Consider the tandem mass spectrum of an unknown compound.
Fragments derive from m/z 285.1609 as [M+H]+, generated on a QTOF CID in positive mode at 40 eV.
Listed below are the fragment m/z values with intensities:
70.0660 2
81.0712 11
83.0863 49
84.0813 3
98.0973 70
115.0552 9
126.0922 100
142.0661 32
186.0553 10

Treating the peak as [M+H]+ leaves a neutral of 285.1609 - 1.0073 = 284.1536 Da.
Even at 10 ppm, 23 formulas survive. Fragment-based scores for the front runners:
C8H22FN6O2P +3.6 ppm, 96%
C17H20N2O2 +4.0 ppm, 100%
C7H18F2N8O2 +5.4 ppm, 96%
We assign C17H20N2O2, which fits the MS/MS peaks best (+4.0 ppm; RDBE = 9).
Product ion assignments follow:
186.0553 C11H8NO2+, loss of C6H13N
142.0661 C10H8N+, loss of C7H13NO2
126.0922 C7H12NO+, loss of C10H9NO
98.0973 C6H12N+, loss of C11H9NO2
84.0813 C5H10N+, loss of C12H11NO2
83.0863 C6H11+, loss of C11H10N2O2
81.0712 C6H9+, loss of C11H12N2O2
Rough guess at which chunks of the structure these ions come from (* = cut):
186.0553 *C(=O)Oc1cccc2ccc(C)nc12
142.0661 *c1cccc2ccc(C)nc12
126.0922 *C(=O)N1CCCCCC1
98.0973 *N1CCCCCC1
The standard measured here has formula C17H20N2O2 and structure Cc1ccc2cccc(OC(=O)N3CCCCCC3)c2n1.
